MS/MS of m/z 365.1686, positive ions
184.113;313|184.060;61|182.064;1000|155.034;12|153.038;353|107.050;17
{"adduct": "[M+H]+", "formula": "C22H24N2OS", "fragments": "184.113 C13H14N+; 182.064 C9H12NOS+; 153.038 C8H9OS+", "groups": "tertiary amine, benzene ring, indole", "smiles": "Cc1[nH]c2ccccc2c1C1=CCN(Cc2ccc(S(C)=O)cc2)CC1", "instrument": "Bruker timsTOF Pro 2", "collision_energy": "20 eV", "ccs": "201.2"}
